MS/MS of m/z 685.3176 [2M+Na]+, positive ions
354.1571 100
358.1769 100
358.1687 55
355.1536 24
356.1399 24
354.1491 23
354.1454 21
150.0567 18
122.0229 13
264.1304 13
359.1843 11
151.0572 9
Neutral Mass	331.1644
Formula	C16H21N5O3
Smiles	CCOc1ccc(C(=O)N2CCOC(c3nncn3CC)C2)cn1
Name	4-(6-ethoxypyridine-3-carbonyl)-2-(4-ethyl-4H-1,2,4-triazol-3-yl)morpholine
Instrument	Bruker timsTOF Pro 2
Collision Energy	60 eV
Ccs	262.4
